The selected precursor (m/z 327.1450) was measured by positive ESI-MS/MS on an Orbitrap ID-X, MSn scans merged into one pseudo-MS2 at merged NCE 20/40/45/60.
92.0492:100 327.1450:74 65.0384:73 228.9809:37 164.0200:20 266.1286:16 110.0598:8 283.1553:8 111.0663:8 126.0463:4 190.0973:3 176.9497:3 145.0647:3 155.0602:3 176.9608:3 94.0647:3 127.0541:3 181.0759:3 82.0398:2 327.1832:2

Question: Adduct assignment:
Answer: [M+H]+
Question: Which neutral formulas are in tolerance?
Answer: C17H18N4O3 (-0.5 ppm), C14H22ClF3N2O (+1.4 ppm), C9H20ClFN8O2 (-1.4 ppm); 24 CHNOPSFCl formulas within 5 ppm
Question: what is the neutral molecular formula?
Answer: C17H18N4O3
Question: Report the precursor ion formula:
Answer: C17H19N4O3+
Question: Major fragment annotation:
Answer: 283.1553 C16H19N4O+; 190.0973 C10H12N3O+; 155.0602 C10H7N2+; 110.0598 C6H8NO+; 92.0492 C6H6N+
Question: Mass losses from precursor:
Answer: CO2 (carbon dioxide) to 283.1553
Question: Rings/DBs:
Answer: 11
Question: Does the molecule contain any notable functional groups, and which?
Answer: lactam; carbamate; pyridine
Question: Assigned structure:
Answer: O=C(NCc1ccnc(N2CCCC2=O)c1)OCc1cccnc1
